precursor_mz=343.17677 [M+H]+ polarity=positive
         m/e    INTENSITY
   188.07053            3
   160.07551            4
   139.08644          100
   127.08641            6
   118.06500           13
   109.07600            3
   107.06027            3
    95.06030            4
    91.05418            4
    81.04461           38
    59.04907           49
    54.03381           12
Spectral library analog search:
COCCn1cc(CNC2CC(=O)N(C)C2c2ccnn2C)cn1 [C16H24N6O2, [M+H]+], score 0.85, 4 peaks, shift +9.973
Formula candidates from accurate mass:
C10H24ClFN8O2 (0.0 ppm), C18H22N4O3 (+0.9 ppm), C11H22N10OS (-1.1 ppm), C15H29ClF2N2S (-3.8 ppm); 24 CHNOPSFCl formulas within 5 ppm
Which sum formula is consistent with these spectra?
C18H22N4O3
Q: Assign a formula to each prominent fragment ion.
139.08644 C7H11N2O+; 81.04461 C4H5N2+; 59.04907 C3H7O+
What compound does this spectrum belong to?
(2S)-1-acetyl-N-{[1-(2-methoxyethyl)-1H-pyrazol-4-yl]methyl}-2,3-dihydro-1H-indole-2-carboxamide
Molecular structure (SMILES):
COCCn1cc(CNC(=O)C2Cc3ccccc3N2C(C)=O)cn1
MS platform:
Orbitrap ID-X, MSn scans merged into one pseudo-MS2
Collision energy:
NCE 15/20/40/60 merged
